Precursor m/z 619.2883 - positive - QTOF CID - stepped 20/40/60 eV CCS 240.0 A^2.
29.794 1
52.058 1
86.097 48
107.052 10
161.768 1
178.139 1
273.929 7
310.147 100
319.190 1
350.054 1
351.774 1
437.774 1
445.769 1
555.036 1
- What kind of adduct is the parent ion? [2M+H]+
- MolecularFormula: C16H23NO3S
- Can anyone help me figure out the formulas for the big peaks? 310.147 C16H24NO3S+; 86.097 C5H12N+
- What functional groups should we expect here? amide, sulfone, benzene ring
- Output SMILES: CCN(C(=O)Cc1ccc(S(=O)(=O)C(C)C)cc1)C1CC1
